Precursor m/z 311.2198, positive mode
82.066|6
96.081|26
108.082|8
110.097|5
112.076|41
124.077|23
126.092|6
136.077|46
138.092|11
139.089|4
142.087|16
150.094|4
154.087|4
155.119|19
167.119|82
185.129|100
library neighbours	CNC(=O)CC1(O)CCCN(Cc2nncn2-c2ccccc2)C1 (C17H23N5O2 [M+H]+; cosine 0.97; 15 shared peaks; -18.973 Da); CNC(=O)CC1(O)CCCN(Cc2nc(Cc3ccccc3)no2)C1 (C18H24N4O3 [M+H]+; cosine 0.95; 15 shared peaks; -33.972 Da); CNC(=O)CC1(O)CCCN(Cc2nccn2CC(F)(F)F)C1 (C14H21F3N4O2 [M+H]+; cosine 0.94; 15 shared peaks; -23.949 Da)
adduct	[M+H]+
formula	C14H26N6O2
fragments	167.119 C9H15N2O+, 155.119 C8H15N2O+, 142.087 C7H12NO2+, 138.092 C8H12NO+, 136.077 C8H10NO+, 124.077 C7H10NO+, 112.076 C6H10NO+, 96.081 C6H10N+
smiles	CNC(=O)CC1(O)CCCN(Cc2nnnn2C(C)(C)C)C1
instrument	Bruker timsTOF Pro 2
collision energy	40 eV
ccs	174.4
